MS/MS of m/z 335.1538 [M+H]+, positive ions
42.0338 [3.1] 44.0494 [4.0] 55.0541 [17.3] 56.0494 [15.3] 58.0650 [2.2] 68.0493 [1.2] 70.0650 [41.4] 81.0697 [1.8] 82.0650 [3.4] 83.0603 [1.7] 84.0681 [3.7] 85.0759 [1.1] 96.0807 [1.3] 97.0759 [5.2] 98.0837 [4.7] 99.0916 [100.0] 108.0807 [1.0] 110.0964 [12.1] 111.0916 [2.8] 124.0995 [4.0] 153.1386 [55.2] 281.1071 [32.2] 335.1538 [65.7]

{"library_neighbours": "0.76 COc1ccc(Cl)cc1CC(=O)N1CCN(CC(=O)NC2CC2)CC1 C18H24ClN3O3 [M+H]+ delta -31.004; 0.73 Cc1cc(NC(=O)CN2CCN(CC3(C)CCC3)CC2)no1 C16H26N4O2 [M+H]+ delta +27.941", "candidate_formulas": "C8H24ClFN8OS (-0.3 ppm), C16H22N4O2S (+0.5 ppm), C24H18N2 (-1.4 ppm), C13H26ClF3N2S (+2.4 ppm), C11H22F4N4OS (+4.4 ppm); 27 CHNOPSFCl formulas within 5 ppm", "formula": "C16H22N4O2S", "precursor_ion": "C16H23N4O2S+", "groups": "tertiary amine, aniline nitrogen, sulfonamide, benzene ring, piperazine", "smiles": "O=S1(=O)N=C(CN2CCN(CC3CC3)CC2)Nc2ccccc21", "instrument": "Orbitrap ID-X, MSn scans merged into one pseudo-MS2", "collision_energy": "merged NCE 20/40/45/60"}
